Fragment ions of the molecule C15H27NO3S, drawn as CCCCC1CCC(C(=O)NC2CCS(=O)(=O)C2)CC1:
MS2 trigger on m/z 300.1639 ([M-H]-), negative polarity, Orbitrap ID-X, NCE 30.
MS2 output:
big peaks, above 30% of base peak:
63.962 [O2S-]	78.986 [CH3O2S-]	182.155 [C11H20NO-]	300.165 [C15H26NO3S-]
mid-size peaks, 5-30%:
64.970 [HO2S-]	74.991 [C2H3OS-]	117.002 [C4H5O2S-]	224.166	236.202 [C15H26NO-]
small peaks, below 5%:
208.171 [C13H22NO-]
